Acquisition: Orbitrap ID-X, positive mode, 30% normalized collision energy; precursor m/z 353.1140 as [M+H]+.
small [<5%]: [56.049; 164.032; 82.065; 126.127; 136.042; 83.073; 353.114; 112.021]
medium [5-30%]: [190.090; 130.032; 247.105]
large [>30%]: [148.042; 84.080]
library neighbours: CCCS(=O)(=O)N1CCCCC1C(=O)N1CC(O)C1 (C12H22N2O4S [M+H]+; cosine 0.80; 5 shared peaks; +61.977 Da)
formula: C14H19F3N2O3S
rdbe: 5
smiles: S(=O)(=O)(C(C)C)N1CCC(COc2cccc(C(F)(F)F)n2)C1
name: 2-{[1-(propane-2-sulfonyl)pyrrolidin-3-yl]methoxy}-6-(trifluoromethyl)pyridine
